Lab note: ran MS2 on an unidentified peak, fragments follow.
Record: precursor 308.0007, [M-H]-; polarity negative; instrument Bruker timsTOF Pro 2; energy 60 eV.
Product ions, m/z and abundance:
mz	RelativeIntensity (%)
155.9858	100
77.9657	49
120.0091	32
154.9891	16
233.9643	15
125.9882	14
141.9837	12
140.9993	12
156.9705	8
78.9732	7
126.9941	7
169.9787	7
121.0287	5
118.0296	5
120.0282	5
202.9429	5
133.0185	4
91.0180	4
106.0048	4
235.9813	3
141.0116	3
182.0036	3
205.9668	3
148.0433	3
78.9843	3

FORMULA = C10H12ClNO6S
SMILES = COc1cc(OC)c(S(=O)(=O)NCC(=O)O)cc1Cl
NAME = 2-(5-chloro-2,4-dimethoxybenzenesulfonamido)acetic acid
